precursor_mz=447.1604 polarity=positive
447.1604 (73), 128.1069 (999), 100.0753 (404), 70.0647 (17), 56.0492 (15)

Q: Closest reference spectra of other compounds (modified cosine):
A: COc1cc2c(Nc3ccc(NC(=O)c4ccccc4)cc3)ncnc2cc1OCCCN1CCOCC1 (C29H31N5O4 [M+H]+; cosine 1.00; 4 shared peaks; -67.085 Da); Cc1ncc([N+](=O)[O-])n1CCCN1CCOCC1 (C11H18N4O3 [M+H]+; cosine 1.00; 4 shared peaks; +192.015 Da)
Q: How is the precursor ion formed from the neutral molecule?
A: [M+H]+
Q: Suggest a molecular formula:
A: C22H24ClFN4O3
Q: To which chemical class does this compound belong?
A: Diazanaphthalenes / Benzodiazines
Q: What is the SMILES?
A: COc1cc2ncnc(Nc3ccc(F)c(Cl)c3)c2cc1OCCCN1CCOCC1
Q: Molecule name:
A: Gefitinib
Q: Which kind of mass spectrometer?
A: Orbitrap ID-X
Q: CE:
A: stepped or merged NCE 20/30/60
